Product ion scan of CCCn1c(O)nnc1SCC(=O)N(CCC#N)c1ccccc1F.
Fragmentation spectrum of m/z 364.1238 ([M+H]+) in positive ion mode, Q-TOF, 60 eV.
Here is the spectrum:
m/z       Abundance Ion
71.024    46
84.986    13
86.035    13        C2H4N3O+
111.997   29
124.056   21        C7H7FN+
130.008   100
135.048   13
158.002   16        C4H4N3O2S+
Collision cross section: 178.2
